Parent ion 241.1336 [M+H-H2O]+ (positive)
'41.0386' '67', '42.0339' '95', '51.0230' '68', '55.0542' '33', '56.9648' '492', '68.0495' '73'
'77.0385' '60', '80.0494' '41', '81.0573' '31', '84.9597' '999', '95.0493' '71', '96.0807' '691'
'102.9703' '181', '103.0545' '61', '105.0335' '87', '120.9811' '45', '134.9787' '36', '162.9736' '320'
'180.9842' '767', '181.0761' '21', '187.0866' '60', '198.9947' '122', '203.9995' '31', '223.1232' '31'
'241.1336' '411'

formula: C15H18N2O2
precursor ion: C15H17N2O+
fragments: 187.0866 C11H11N2O+; 96.0807 C6H10N+; 95.0493 C6H7O+; 77.0385 C6H5+; 68.0495 C4H6N+; 51.0230 C4H3+; 42.0339 C2H4N+; 41.0386 C3H5+
smiles: OC1CCN(Cc2cc(-c3ccccc3)on2)CC1
instrument: Orbitrap ID-X, MSn scans merged into one pseudo-MS2
collision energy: stepped or merged NCE 20/30/40/60
